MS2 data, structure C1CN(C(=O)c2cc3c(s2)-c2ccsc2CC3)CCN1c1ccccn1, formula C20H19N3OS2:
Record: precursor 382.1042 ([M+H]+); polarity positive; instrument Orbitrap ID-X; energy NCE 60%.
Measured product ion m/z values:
strong (>30%): 218.9933 [C11H7OS2+] 190.9982 [C10H7S2+]
medium (5-30%): 147.0261
weak (<5%): 189.9903 [C10H6S2+]
